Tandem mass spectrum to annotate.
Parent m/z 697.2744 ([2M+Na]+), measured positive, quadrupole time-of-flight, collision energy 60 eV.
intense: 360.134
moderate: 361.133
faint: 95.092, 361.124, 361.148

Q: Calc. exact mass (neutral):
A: 337.1426
Q: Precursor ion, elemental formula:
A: C38H38N6NaO6+
Q: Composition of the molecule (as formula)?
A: C19H19N3O3
Q: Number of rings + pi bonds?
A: 12
Q: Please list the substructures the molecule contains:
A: amide; lactam; benzene ring; pyridine
Q: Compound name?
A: 1-(2,3-dihydro-1H-inden-5-yl)-N-(4-hydroxypyridin-3-yl)-5-oxopyrrolidine-3-carboxamide
Q: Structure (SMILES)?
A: O=C(Nc1cnccc1O)C1CC(=O)N(c2ccc3c(c2)CCC3)C1
